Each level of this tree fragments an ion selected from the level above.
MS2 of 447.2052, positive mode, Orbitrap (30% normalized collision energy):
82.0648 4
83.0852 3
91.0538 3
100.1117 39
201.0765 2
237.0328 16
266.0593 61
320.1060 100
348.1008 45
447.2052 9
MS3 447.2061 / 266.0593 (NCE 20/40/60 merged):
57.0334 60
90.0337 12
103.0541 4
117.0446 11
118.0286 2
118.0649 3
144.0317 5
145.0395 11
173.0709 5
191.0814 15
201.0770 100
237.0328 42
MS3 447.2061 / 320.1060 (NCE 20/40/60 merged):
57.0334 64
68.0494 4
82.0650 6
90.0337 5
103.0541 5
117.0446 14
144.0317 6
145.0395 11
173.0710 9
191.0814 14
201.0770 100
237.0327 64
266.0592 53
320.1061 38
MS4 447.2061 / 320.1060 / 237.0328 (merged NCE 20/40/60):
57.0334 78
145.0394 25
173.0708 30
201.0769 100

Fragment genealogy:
C22H31N4O4S+, minus C11H19NO gives C11H12N3O3S+
C22H31N4O4S+, minus C7H13NO gives C15H18N3O3S+, minus C5H9N gives C10H9N2O3S+
- Precursor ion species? [M+H]+
- Which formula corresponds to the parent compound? C22H30N4O4S
- Structure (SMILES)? CCc1nc(-c2ccc(S(=O)(=O)N3CCC(C(=O)NC4CCCCC4)CC3)cc2)no1
- Common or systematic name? N-CYCLOHEXYL-1-[4-(5-ETHYL-1,2,4-OXADIAZOL-3-YL)BENZENESULFONYL]PIPERIDINE-4-CARBOXAMIDE
